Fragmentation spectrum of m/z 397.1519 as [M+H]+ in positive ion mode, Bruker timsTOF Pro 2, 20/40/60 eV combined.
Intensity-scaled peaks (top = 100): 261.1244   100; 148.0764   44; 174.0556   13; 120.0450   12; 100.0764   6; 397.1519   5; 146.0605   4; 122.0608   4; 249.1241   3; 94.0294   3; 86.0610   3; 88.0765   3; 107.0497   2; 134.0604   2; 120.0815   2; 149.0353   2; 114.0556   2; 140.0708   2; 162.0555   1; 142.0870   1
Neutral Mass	396.1434
Fragments	261.1244 C14H17N2O3+; 249.1241 C13H17N2O3+; 174.0556 C10H8NO2+; 148.0764 C9H10NO+; 146.0605 C9H8NO+; 122.0608 C7H8NO+; 120.0450 C7H6NO+; 100.0764 C5H10NO+
Diagnostic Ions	100.0764 = methylene-morpholinium
Formula	C20H20N4O5
Rdbe	13
Groups	amide; aniline nitrogen; benzene ring; morpholine; furan
Smiles	O=C(C1CN(Cc2nc(-c3ccco3)no2)c2ccccc2O1)N1CCOCC1
